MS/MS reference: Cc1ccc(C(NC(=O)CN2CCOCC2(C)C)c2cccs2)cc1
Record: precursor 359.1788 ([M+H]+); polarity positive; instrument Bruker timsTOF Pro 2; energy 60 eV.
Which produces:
"m/z","Intensity","ion"
"127.0549","3",""
"128.0626","19",""
"141.0705","10",""
"142.0776","8",""
"143.0857","28",""
"147.0269","6",""
"152.0624","3",""
"153.0705","17",""
"154.0781","13",""
"171.0269","54","C11H7S+"
"172.0348","100","C11H8S+"
"174.0319","6",""
"185.0422","5","C12H9S+"
"186.0497","6","C12H10S+"
"187.0584","62","C12H11S+"
"189.0563","4",""
Collision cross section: 192.9
